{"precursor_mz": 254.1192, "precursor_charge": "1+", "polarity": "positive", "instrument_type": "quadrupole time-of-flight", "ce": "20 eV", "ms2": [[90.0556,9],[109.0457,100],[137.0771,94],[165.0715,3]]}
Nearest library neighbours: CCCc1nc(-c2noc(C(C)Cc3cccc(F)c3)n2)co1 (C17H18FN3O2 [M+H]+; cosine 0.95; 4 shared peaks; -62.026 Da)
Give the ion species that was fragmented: [M+H]+
Which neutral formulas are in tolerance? C6H16FN7OS (-0.7 ppm), C13H16FNO3 (+2.0 ppm), C6H13F2N7O2 (+8.1 ppm), C6H19N7S2 (-9.5 ppm); 16 CHNOPSFCl formulas within 10 ppm
Suggest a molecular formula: C13H16FNO3
Annotated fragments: 165.0715 C10H10FO+; 137.0771 C9H10F+; 109.0457 C7H6F+; 90.0556 C3H8NO2+
Telltale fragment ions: 109.0457 = fluorobenzyl
Molecular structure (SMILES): O=C(O)C(C)NC(=O)C(C)Cc1ccccc1F
